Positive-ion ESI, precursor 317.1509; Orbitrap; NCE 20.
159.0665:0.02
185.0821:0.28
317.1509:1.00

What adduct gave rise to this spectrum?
[M+H]+
Identify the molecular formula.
C18H16N6
Precursor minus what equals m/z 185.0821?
C8H8N2
RDB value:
14
Suggested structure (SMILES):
Cc1nc2ccccc2n1C1CN(c2ncnc3ncccc23)C1
